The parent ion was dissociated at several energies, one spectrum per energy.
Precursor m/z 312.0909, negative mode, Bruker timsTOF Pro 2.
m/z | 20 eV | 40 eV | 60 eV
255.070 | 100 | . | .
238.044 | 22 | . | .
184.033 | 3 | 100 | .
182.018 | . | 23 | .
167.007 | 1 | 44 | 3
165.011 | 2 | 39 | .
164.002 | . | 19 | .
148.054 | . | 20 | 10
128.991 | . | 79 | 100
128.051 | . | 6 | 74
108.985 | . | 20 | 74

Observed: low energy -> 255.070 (C12H13ClFN2O-) base peak; high energy -> 128.991 (C6H3ClF-) base peak.
Adduct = [M-H]-
Fragments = 255.070 C12H13ClFN2O-; 238.044 C12H10ClFNO-; 128.991 C6H3ClF-; 128.051 C9H6N-; 108.985 C6H2Cl-
Formula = C14H17ClFN3O2
Smiles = CNC(=O)NCCC(=O)NC1CC1c1ccc(Cl)c(F)c1
